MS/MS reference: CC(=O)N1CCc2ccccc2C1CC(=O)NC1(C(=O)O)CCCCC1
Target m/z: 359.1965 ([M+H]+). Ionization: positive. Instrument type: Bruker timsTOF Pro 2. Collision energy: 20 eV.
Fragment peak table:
small peaks [0-5%]	341.1870
mid-size peaks [5-30%]	132.0816	359.1969
big peaks [30-100%]	174.0918	216.1023
Ion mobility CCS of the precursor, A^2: 185.6
